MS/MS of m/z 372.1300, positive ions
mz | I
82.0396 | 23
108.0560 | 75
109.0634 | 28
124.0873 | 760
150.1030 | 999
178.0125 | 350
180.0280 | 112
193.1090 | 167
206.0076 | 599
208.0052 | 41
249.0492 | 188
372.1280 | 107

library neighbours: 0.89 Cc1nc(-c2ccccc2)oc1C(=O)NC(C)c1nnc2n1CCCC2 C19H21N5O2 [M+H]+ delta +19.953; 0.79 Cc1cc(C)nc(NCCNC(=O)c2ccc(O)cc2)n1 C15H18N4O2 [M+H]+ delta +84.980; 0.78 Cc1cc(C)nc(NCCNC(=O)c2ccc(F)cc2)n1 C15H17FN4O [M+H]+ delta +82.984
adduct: [M+H]+
candidate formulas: C12H18ClN9O3 (+1.6 ppm), C18H18FN5OS (+3.0 ppm), C17H17F4N3O2 (-8.0 ppm), C16H18N7O2P (-8.7 ppm); 96 CHNOPSFCl formulas within 10 ppm
formula: C18H18FN5OS
smiles: CC(NC(=O)c1cnc(-c2ccccc2F)s1)c1nnc2n1CCCC2
instrument: Bruker timsTOF Pro 2
collision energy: 40 eV
ccs: 193.8
